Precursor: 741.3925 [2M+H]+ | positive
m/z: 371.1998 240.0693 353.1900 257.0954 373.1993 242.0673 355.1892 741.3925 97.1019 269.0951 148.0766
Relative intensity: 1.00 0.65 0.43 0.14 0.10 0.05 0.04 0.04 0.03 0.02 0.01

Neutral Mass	370.1926
Formula	C18H30N2O4S
Groups	amide; alcohol; sulfonamide; benzene ring
Smiles	CCC(C)(CNC(=O)c1cc(C)c(C)c(S(=O)(=O)N(C)C)c1)C(C)O
Instrument	Bruker timsTOF Pro 2
Collision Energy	20/40/60 eV combined
Ccs	268.6
